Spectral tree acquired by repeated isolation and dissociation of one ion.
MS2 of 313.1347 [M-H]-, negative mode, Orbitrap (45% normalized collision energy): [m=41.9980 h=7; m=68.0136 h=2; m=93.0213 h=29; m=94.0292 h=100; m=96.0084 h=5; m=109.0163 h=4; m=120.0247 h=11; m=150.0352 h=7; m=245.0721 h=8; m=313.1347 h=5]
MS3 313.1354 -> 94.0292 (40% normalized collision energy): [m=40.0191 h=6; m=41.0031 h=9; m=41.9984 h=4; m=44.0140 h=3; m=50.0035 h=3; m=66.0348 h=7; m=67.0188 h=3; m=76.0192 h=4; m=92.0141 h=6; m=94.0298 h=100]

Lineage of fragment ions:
C18H18FN2O2- -(C13H14FNO)-> C5H4NO-
1. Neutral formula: C18H19FN2O2
2. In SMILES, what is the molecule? O=C(NCc1ccc(F)cc1)c1ccnc(OC2CCCC2)c1
